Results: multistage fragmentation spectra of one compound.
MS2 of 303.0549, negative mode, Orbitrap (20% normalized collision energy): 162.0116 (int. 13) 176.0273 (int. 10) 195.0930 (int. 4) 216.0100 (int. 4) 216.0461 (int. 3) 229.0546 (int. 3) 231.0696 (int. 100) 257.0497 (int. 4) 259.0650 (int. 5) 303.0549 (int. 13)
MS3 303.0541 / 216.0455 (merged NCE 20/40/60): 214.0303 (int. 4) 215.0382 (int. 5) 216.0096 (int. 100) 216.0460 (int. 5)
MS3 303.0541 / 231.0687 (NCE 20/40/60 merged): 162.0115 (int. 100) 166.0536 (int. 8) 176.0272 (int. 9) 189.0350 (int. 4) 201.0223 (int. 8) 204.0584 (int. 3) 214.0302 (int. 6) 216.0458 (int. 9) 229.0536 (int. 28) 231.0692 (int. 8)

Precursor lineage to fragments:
C15H12ClN2O3-, minus C2O3 gives C13H12ClN2-
Q: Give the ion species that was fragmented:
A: [M-H]-
Q: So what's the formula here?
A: C15H13ClN2O3
Q: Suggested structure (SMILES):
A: O=C(O)CN(C(=O)c1ccnc2cc(Cl)ccc12)C1CC1
